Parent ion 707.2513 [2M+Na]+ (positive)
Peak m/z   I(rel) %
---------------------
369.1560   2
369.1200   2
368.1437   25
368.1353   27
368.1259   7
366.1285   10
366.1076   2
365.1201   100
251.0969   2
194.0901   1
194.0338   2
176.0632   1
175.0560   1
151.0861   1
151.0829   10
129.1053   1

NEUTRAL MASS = 342.1304
FORMULA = C15H17F3N4O2
GROUPS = amide; pyridine; morpholine; pyrazole; trifluoromethyl
SMILES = Cc1cnc2c(cnn2CC(=O)N2CCOC(C)C2C(F)(F)F)c1
INSTRUMENT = Bruker timsTOF Pro 2
COLLISION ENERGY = 60 eV
CCS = 252.1
